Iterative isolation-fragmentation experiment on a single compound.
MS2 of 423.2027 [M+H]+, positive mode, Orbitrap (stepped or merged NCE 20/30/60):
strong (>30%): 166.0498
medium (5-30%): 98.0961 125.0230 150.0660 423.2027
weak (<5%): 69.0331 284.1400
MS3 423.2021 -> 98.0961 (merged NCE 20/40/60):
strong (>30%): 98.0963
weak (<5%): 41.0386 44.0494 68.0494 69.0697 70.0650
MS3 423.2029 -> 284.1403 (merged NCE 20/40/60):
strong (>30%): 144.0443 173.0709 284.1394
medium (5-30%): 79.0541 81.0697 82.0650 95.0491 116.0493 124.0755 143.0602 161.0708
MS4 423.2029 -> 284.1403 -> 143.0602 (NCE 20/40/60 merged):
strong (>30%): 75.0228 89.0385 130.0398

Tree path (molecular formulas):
C23H27N4O4+ -(C17H15N3O4)-> C6H12N+
C23H27N4O4+ -(C7H9NO2)-> C16H18N3O2+ -(C7H11NO2)-> C9H7N2+
1. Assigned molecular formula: C23H26N4O4
2. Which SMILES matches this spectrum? O=C(c1cn(C)c(=O)cc1OC)N1CCC(Cn2c(C)nc3ccccc3c2=O)CC1
